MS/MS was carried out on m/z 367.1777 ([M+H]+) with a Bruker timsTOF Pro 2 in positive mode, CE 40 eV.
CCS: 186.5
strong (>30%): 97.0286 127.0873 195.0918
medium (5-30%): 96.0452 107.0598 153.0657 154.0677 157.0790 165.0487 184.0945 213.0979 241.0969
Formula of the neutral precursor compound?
C20H22N4O3
Compound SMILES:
Cc1cc(CN(C)C(=O)C2CCOC2c2cnn(-c3ccccc3)c2)no1
